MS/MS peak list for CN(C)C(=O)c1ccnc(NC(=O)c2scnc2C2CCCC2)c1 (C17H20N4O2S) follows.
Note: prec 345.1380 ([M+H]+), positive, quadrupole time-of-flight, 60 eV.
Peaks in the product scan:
big peaks (over 30%)	91.0549, 98.0071 [C4H4NS+], 118.0655, 135.0267 [C8H7S+], 136.0230 [C7H6NS+], 154.0690 [C8H12NS+], 162.0376 [C9H8NS+]
mid-size peaks (5 to 30%)	102.0470
CCS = 189.9
